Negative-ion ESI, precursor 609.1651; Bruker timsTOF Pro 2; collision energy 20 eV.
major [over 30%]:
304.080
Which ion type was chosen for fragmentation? [2M-H]-
Give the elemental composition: C16H13F2NO3
